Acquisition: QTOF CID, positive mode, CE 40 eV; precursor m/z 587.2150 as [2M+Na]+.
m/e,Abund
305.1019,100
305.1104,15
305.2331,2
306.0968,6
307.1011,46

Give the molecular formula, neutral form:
C14H19ClN2O2
